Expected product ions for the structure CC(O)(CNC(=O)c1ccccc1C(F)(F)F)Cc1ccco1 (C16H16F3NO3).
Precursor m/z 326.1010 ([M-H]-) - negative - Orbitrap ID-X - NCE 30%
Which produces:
mz <- c(98.0241, 244.0580, 70.0292, 145.0263, 174.0552, 132.0447, 81.0339, 41.9980)
intensity <- c(100, 82, 15, 15, 13, 10, 9, 4)
label <- c("C4H4NO2-", NA, "C3H4NO-", "C7H4F3-", "C10H8NO2-", "C8H6NO-", "C5H5O-", "CNO-")
